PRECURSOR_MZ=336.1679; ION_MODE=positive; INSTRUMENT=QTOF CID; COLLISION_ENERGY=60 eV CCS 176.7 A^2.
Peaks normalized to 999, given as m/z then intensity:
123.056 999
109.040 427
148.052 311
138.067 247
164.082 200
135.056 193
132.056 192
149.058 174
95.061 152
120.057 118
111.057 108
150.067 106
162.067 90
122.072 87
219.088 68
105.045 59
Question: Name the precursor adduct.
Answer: [M+H]+
Question: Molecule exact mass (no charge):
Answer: 335.1594
Question: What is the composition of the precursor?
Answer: C15H22N5O4+
Question: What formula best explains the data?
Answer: C15H21N5O4
Question: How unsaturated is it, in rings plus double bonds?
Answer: 8
Question: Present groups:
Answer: amide; methoxy; pyrazole
Question: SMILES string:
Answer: COCc1nn(C)cc1C(=O)NC1COCC1Oc1cnn(C)c1
